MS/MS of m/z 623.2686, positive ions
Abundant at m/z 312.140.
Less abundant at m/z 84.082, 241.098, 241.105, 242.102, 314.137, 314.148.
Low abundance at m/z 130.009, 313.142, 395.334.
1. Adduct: [2M+H]+
2. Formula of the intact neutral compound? C14H21N3O3S
3. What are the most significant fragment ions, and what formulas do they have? 84.082 C5H10N+
4. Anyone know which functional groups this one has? sulfonamide, urea, benzene ring, piperidine
5. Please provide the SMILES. c1cccc(S(=O)(=O)NC2CCCN(C(=O)NCC)C2)c1
6. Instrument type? Bruker timsTOF Pro 2
7. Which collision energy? 20/40/60 eV combined
8. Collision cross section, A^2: 222.6
